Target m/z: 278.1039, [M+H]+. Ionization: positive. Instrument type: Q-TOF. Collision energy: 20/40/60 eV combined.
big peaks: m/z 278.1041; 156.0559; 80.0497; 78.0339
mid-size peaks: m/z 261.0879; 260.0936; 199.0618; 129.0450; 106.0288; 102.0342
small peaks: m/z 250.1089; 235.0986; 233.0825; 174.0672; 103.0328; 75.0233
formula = C15H11N5O
groups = amide, pyridine, pyrimidine
smiles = O=C(Nc1ccc(-c2cncnc2)cn1)c1cccnc1
name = N-[5-(pyrimidin-5-yl)pyridin-2-yl]pyridine-3-carboxamide
